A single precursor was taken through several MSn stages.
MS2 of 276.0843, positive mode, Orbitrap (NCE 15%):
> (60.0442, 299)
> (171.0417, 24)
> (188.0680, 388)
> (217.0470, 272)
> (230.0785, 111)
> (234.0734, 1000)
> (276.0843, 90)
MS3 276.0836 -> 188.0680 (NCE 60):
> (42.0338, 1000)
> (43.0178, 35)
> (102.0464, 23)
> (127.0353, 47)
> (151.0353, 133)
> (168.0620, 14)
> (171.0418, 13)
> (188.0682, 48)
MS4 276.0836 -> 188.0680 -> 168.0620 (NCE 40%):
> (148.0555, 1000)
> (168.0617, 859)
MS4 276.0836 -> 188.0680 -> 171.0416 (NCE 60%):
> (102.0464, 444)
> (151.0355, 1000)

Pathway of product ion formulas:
C12H13F3NO3+ -(C3H4O3)-> C9H9F3N+ -(FH)-> C9H8F2N+
C12H13F3NO3+ -(C3H4O3)-> C9H9F3N+ -(H3N)-> C9H6F3+
Question: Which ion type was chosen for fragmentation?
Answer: [M+H]+
Question: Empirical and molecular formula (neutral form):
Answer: C12H12F3NO3
Question: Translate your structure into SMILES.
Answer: CC(=O)NC(C)(C(=O)O)c1cccc(C(F)(F)F)c1
